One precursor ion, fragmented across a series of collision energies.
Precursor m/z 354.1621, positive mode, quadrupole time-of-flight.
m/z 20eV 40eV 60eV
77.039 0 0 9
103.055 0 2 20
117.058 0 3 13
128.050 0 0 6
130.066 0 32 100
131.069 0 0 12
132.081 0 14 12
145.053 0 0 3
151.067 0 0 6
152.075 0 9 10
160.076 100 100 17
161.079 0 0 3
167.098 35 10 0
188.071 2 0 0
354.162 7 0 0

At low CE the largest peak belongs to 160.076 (C10H10NO+); by high CE, 130.066 (C9H8N+) is largest.
adduct: [M+H]+
fragments: 167.098 C9H12FN2+; 160.076 C10H10NO+; 152.075 C8H9FN2+; 130.066 C9H8N+; 117.058 C8H7N+; 103.055 C8H7+
formula: C20H20FN3O2
smiles: COc1cccc2[nH]cc(CC(=O)N3CCN(C)c4ccc(F)cc43)c12
